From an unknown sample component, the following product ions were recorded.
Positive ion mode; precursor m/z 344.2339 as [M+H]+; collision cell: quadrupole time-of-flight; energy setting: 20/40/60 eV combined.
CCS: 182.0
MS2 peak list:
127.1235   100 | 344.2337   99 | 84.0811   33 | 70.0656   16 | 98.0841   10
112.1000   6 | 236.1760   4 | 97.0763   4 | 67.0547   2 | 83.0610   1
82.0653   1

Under [M+H]+, neutral M equals 344.2339 - 1.0073 = 343.2266 Da.
Accurate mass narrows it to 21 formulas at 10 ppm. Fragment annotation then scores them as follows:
C13H29N9S -0.1 ppm, 100%
C20H29N3O2 +1.9 ppm, 100%
C15H30ClN7 +4.4 ppm, 100%
C15H27F2N7 -8.7 ppm, 100%
C16H25N9 +9.7 ppm, 100%
Both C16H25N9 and C20H29N3O2 rationalize the MS/MS pattern to the same extent, and the correct formula is C20H29N3O2 (+1.9 ppm, RDBE 8).
Assigned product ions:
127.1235 C7H15N2+, loss of C13H15NO2
112.1000 C6H12N2+, loss of C14H18NO2
98.0841 C5H10N2+, loss of C15H20NO2
84.0811 C5H10N+, loss of C15H20N2O2
70.0656 C4H8N+, loss of C16H22N2O2
Annotation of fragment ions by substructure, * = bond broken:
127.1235 *CCN1CCN(C)CC1
112.1000 *CN1CCN(C)CC1
98.0841 *N1CCN(C)CC1
84.0811 *CCN(C)CC*
We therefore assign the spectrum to N1(C)CCN(CCOc2ccccc2NC(=O)CC2C=CCC2)CC1, a compound of formula C20H29N3O2.
